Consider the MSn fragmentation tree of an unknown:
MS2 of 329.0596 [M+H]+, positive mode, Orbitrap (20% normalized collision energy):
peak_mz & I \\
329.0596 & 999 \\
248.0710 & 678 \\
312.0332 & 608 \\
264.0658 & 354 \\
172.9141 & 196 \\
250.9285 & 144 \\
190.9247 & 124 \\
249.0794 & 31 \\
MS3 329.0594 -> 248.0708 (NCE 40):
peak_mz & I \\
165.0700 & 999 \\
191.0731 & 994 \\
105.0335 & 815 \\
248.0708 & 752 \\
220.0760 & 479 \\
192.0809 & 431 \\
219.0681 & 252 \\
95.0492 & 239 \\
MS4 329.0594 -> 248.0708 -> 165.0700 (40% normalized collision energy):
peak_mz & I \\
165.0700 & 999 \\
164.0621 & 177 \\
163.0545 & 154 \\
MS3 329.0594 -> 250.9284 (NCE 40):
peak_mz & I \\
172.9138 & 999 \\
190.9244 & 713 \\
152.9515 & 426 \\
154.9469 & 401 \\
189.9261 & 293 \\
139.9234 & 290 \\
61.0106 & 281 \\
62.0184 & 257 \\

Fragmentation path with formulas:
C16H13N2O4S+ -(H3NO2S)-> C16H10NO2+
State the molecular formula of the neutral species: C16H12N2O4S
Based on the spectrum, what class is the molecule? Naphthoquinones
Q: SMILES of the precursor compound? NS(=O)(=O)c1ccc(NC2=CC(=O)c3ccccc3C2=O)cc1
